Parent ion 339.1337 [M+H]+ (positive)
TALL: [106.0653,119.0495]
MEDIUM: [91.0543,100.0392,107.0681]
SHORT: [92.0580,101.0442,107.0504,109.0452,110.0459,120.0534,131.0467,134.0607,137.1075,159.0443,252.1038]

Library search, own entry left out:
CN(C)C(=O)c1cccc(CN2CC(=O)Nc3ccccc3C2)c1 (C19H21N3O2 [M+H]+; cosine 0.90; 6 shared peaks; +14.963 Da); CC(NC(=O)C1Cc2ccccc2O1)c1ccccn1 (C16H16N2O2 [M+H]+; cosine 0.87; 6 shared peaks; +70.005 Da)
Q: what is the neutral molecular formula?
C19H18N2O4
Elemental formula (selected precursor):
C19H19N2O4+
Product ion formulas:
119.0495 C8H7O+, 106.0653 C7H8N+, 100.0392 C4H6NO2+, 91.0543 C7H7+
Structure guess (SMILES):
O1c2ccccc2CC1C(=O)Nc1ccc(CN2CCOC2=O)cc1
MS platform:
Bruker timsTOF Pro 2
Which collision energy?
40 eV
CCS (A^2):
182.2
